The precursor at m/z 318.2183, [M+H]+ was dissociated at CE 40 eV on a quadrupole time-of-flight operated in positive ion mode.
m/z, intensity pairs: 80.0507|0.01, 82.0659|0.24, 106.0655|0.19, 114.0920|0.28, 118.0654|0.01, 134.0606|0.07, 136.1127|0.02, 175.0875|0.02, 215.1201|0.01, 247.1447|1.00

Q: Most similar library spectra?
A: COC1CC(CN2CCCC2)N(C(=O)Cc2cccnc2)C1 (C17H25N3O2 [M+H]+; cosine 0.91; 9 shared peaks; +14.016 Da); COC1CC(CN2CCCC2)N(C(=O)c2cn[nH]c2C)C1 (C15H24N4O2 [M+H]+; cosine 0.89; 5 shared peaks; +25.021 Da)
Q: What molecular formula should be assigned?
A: C18H27N3O2
Q: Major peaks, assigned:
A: 247.1447 C14H19N2O2+; 134.0606 C8H8NO+; 114.0920 C6H12NO+; 106.0655 C7H8N+; 82.0659 C5H8N+
Q: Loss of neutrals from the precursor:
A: C4H9N (pyrrolidine) to 247.1447
Q: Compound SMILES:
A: COC1CC(CN2CCCC2)N(C(=O)CCc2ccncc2)C1
Q: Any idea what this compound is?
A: 1-[(2S,4S)-4-methoxy-2-[(pyrrolidin-1-yl)methyl]pyrrolidin-1-yl]-3-(pyridin-4-yl)propan-1-one
